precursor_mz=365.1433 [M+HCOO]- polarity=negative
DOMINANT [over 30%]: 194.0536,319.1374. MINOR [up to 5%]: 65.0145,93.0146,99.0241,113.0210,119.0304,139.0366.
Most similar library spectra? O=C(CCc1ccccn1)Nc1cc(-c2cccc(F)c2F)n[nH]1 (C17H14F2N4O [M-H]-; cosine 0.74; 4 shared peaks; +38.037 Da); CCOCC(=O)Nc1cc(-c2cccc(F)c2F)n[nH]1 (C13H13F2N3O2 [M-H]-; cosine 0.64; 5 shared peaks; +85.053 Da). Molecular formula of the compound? C16H18F2N4O. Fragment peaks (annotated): 319.1374 C16H17F2N4O-; 194.0536 C9H6F2N3-. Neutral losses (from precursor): CH2O2 (formic acid from the adduct) to 319.1374. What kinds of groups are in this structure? amide; secondary amine; benzene ring; pyrrolidine; pyrazole; aryl fluoride. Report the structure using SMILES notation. O=C(CCC1CCNC1)Nc1cc(-c2cc(F)cc(F)c2)[nH]n1. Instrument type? Orbitrap ID-X, MSn scans merged into one pseudo-MS2. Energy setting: merged NCE 15/20/40/60.
